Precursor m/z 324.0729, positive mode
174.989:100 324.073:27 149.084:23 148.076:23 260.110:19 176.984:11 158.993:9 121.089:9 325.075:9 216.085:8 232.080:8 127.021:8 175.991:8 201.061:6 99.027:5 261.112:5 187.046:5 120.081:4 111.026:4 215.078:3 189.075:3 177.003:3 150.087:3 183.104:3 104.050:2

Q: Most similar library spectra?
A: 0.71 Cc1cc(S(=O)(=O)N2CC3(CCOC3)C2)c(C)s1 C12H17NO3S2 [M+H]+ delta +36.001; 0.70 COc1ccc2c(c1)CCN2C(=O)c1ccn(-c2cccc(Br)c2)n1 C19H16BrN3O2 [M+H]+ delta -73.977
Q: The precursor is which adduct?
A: [M+H-H2O]+
Q: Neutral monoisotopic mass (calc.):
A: 341.0756
Q: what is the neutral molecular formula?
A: C15H19NO4S2
Q: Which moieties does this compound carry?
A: alcohol; aniline nitrogen; sulfonamide; benzene ring; thiophene
Q: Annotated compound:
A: N-[4-ethoxy-3-(hydroxymethyl)phenyl]-5-ethylthiophene-2-sulfonamide
Q: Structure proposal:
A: CCOc1ccc(NS(=O)(=O)c2ccc(CC)s2)cc1CO
Q: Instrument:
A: Bruker timsTOF Pro 2
Q: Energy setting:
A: 20 eV
Q: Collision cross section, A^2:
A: 175.9
